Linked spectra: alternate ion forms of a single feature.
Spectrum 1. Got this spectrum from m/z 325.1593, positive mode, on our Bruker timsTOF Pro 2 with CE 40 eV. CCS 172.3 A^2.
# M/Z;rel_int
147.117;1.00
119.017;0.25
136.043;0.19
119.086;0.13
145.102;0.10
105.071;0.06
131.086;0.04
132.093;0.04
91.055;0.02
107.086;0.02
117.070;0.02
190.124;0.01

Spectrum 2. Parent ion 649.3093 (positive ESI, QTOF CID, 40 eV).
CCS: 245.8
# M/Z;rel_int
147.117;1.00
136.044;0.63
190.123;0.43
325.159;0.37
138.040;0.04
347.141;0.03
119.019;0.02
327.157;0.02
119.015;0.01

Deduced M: 324.1520 from 325.1593 as [M+H]+, 324.1510 from 649.3093 as [2M+H]+.
FORMULA: C16H24N2O3S
FRAGMENTS: from the [M+H]+ precursor, 147.117 C11H15+; 145.102 C11H13+; 136.043 C4H10NO2S+; 119.086 C9H11+; 119.017 C4H7O2S+
SMILES: Cc1cc(C)c(CCNC(=O)NCC2CS(=O)(=O)C2)c(C)c1
